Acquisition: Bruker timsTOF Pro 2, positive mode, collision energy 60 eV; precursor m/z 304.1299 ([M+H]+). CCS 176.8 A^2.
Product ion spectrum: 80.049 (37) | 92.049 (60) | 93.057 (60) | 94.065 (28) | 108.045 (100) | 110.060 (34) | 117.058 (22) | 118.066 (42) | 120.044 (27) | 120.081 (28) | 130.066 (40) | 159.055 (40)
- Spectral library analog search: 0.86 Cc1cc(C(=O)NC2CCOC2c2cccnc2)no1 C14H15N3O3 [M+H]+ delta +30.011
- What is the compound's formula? C15H17N3O4
- Structure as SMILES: COCc1cc(C(=O)NC2CCOC2c2cccnc2)no1
